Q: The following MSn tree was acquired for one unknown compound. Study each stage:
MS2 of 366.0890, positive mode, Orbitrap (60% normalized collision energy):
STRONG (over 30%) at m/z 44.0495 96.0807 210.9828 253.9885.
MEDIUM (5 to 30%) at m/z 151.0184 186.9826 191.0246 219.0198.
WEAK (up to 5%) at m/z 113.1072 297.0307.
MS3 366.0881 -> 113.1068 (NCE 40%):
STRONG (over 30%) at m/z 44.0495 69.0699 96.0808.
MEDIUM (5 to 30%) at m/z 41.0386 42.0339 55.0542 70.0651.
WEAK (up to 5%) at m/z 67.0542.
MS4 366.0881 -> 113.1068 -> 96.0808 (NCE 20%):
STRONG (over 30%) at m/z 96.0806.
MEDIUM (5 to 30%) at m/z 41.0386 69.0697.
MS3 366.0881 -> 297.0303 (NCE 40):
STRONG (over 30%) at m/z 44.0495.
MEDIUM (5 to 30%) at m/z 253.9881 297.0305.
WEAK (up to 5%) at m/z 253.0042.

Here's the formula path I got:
C16H18Cl2N5O+ -(C10H5Cl2N3O)-> C6H13N2+ -(H3N)-> C6H10N+
C16H18Cl2N5O+ -(C4H7N)-> C12H11Cl2N4O+
{"adduct": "[M+H]+", "formula": "C16H17Cl2N5O", "smiles": "O=C(NCCN1CC=CC1)Nc1ccn(-c2ccc(Cl)cc2Cl)n1"}
